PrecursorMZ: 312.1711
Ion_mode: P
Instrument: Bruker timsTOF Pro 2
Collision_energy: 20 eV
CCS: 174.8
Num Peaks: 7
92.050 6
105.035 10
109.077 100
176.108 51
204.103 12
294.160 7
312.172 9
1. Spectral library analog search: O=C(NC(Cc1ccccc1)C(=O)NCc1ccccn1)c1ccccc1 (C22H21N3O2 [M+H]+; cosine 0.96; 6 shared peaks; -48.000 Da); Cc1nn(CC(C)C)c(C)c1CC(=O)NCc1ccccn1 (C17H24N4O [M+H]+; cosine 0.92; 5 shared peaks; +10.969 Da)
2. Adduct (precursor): [M+H]+
3. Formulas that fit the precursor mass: C10H23ClFN7O (+0.5 ppm), C9H23FN7O2P (+1.1 ppm), C18H21N3O2 (+1.4 ppm), C15H25ClF3N (+3.4 ppm), C12H26ClN3O4 (+8.5 ppm); 25 CHNOPSFCl formulas within 10 ppm
4. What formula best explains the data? C18H21N3O2
5. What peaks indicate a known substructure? 105.035 = benzoyl
6. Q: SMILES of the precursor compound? CC(C)C(NC(=O)c1ccccc1)C(=O)NCc1ccccn1
